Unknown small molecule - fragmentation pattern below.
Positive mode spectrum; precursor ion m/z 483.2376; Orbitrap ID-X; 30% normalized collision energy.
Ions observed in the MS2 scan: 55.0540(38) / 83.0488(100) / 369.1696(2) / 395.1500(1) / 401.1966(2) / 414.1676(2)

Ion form [M+H-H2O]+; neutral M computed as 483.2376 + 17.0033 = 500.2409.
There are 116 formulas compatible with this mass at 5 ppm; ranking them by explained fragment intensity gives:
C16H37ClN10O4S +0.1 ppm, 100%
C26H38F2O5S +0.2 ppm, 100%
C28H36O8 -0.3 ppm, 100%
C20H40N2O10S +1.0 ppm, 100%
C21H36N6O6S -1.6 ppm, 100%
Tied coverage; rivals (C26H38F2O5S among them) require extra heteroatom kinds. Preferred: C28H36O8, -0.3 ppm, RDBE 11.
What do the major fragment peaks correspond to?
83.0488 C5H7O+, loss of C23H28O6
55.0540 C4H7+, loss of C24H28O7
Biosynthetic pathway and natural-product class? Shikimates and Phenylpropanoids / Lignans / Dibenzocyclooctadienes lignans
Identify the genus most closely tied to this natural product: Schisandra
Solution: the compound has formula C28H36O8 and SMILES CC1(O)Cc2cc(OC)c(OC)c(OC)c2-c2c(cc(OC)c(OC)c2OC(=O)C(C)=CC)CC1C.
